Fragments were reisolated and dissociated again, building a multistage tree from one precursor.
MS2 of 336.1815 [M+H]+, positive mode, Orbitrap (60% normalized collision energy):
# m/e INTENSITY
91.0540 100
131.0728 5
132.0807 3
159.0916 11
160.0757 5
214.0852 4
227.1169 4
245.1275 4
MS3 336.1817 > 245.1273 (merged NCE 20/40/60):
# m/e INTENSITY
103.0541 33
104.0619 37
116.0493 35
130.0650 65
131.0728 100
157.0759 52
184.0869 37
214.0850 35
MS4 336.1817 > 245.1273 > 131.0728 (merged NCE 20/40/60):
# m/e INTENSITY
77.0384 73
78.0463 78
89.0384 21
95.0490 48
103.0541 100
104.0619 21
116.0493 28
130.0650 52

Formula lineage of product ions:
C19H22N5O+ -(C7H7)-> C12H15N5O+ -(C3H6N4O)-> C9H9N+
- Identify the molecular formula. C19H21N5O
- Resolved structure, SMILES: Cc1ccc(Nc2n[nH]nc2C(=O)N(C)Cc2ccccc2)cc1C
